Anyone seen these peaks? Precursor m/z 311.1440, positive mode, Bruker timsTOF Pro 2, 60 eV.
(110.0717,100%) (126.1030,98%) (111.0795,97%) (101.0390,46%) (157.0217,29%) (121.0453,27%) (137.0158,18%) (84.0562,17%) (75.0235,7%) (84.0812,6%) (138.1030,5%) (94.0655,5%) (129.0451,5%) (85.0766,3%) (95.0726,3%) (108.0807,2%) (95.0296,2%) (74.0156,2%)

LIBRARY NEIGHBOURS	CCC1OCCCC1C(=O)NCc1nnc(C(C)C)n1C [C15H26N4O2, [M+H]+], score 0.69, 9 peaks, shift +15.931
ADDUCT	[M+H]+
NEUTRAL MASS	310.1361
FORMULA	C15H20ClFN4
SMILES	CC(C)c1nnc(CNC(C)c2ccc(F)cc2Cl)n1C
NAME	[(1S)-1-(2-chloro-4-fluorophenyl)ethyl]({[4-methyl-5-(propan-2-yl)-4H-1,2,4-triazol-3-yl]methyl})amine
